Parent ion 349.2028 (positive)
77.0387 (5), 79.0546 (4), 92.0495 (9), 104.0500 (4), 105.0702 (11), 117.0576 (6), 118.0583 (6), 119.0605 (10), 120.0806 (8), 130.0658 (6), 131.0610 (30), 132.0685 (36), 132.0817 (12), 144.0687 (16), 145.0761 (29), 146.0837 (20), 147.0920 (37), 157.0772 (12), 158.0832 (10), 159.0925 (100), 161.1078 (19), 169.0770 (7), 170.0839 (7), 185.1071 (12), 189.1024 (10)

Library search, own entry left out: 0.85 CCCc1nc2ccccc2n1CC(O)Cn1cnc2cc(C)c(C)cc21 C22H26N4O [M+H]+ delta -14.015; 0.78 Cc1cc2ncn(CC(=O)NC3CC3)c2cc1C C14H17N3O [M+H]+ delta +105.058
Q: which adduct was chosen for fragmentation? [M+H]+
Uncharged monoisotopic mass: 348.1950
Anyone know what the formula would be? C21H24N4O
Which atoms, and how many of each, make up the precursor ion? C21H25N4O+
Write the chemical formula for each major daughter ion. 161.1078 C10H13N2+, 159.0925 C10H11N2+, 147.0920 C9H11N2+, 146.0837 C9H10N2+, 145.0761 C9H9N2+, 144.0687 C9H8N2+, 132.0685 C8H8N2+, 131.0610 C8H7N2+
Proposed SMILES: c1ccc2nc(CC)n(CC(O)Cn3cnc4cc(C)c(C)cc43)c2c1
Identity: 1-(5,6-dimethyl-1H-1,3-benzodiazol-1-yl)-3-(2-ethyl-1H-1,3-benzodiazol-1-yl)propan-2-ol
Which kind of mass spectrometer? Bruker timsTOF Pro 2
CE: 60 eV
CCS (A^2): 181.2
